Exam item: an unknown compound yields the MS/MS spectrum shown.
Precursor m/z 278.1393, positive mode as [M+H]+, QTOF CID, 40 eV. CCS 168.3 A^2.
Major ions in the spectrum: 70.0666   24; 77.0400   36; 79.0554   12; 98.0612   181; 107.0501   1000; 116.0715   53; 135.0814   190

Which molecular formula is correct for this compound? C15H19NO4. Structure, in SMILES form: CCOc1ccc(CC(=O)N2CCC(C(=O)O)C2)cc1.
